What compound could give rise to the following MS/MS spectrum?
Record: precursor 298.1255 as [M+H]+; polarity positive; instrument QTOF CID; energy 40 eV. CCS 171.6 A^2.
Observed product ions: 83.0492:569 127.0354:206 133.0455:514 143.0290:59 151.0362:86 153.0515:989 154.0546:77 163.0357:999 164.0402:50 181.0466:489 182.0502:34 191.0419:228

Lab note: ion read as [M+H]+, so M = 298.1255 - 1.0073 = 297.1182 Da.
Accurate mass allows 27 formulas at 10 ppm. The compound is C15H17F2NO3 (+1.9 ppm, 7 rings plus double bonds).
Formulas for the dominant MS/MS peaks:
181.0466 C10H7F2O+, loss of C5H11NO2
163.0357 C10H5F2+, loss of C5H13NO3
153.0515 C9H7F2+, loss of C6H11NO3
127.0354 C7H5F2+, loss of C8H13NO3
83.0492 C5H7O+, loss of C10H11F2NO2
The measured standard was 2-(3,4-difluorophenyl)-N-[(3-hydroxyoxolan-3-yl)methyl]cyclopropane-1-carboxamide (C15H17F2NO3), SMILES O=C(NCC1(O)CCOC1)C1CC1c1ccc(F)c(F)c1.
